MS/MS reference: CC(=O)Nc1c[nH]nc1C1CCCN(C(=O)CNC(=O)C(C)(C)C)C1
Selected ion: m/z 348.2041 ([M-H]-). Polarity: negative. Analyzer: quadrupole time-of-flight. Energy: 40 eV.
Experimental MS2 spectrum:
Large (above 30% of base peak): [207.126 [C10H15N4O-]]
Medium (5-30%): [138.068 [C6H8N3O-] 140.072 [C7H10NO2-] 157.098 [C7H13N2O2-] 165.114 [C8H13N4-]]
Small (below 5%): [178.099 [C9H12N3O-] 190.100 [C10H12N3O-]]
CCS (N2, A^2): 184.6
